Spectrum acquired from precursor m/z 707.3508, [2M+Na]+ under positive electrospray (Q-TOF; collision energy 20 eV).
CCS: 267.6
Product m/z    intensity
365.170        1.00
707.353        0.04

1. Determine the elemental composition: C17H22N6O2
2. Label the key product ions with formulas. 365.170 C17H22N6NaO2+
